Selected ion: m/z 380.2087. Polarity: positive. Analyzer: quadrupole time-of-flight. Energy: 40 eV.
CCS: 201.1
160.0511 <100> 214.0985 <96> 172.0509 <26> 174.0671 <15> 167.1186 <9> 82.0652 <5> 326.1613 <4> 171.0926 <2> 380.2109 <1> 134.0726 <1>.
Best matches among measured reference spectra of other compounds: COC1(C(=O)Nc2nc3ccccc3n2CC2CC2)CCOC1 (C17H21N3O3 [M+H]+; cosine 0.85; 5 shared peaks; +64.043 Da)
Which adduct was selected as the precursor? [M+H]+
What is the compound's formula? C21H25N5O2
Fragment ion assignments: 326.1613 C17H20N5O2+, 214.0985 C12H12N3O+, 174.0671 C9H8N3O+, 172.0509 C9H6N3O+, 167.1186 C9H15N2O+, 160.0511 C8H6N3O+, 82.0652 C5H8N+
What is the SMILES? c1(CC2CCNCC2)cc(C(=O)Nc2nc3ccccc3n2CC2CC2)no1
